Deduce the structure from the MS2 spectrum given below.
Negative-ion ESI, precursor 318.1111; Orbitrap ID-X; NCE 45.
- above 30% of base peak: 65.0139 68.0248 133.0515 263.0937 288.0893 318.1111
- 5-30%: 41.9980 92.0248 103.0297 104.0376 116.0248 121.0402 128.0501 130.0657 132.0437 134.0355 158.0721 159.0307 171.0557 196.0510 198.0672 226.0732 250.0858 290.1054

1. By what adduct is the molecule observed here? [M-H]-
2. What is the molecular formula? C16H13N7O
3. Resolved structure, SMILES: O=C(Nc1ccnc2ccnn12)c1ccc(Cn2cncn2)cc1
